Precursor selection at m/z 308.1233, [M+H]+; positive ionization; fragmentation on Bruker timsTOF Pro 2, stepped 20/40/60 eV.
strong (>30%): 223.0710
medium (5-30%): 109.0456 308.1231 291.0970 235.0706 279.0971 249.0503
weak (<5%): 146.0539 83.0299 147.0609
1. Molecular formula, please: C15H18FN3OS
2. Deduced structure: Cc1nc(NC(=O)C(C)CN)sc1Cc1ccc(F)cc1
